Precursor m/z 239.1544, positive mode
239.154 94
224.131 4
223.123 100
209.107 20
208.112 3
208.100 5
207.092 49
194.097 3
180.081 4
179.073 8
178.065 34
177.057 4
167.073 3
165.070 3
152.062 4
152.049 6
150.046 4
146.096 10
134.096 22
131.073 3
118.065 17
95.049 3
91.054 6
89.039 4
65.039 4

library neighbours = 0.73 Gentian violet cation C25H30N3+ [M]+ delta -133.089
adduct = [M]+
formula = C16H19N2+
fragments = 223.123 C15H15N2+, 209.107 C14H13N2+, 179.073 C13H9N+, 178.065 C13H8N+, 146.096 C10H12N+, 134.096 C9H12N+, 118.065 C8H8N+, 91.054 C7H7+
class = Benzenoids > Benzene and substituted derivatives > Styrenes
smiles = CN(C)c1ccc(C=Cc2cccc[n+]2C)cc1
instrument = Orbitrap ID-X, MSn scans merged into one pseudo-MS2
collision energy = stepped or merged NCE 20/40/60
